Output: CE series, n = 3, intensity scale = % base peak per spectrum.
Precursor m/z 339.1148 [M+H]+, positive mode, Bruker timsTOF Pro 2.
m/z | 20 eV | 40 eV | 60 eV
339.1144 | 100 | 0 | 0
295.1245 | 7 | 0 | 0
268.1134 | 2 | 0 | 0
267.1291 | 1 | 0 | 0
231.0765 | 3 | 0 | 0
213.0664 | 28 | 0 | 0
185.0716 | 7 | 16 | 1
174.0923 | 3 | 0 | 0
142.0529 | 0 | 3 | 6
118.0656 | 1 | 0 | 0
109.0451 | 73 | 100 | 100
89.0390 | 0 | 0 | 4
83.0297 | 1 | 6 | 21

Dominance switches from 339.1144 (C19H16FN2O3+) to 109.0451 (C7H6F+) across the collision energy range.
- Formula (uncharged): C19H15FN2O3
- Structure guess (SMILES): Cc1cc(=O)c(C(=O)OCc2cccc(F)c2)nn1-c1ccccc1
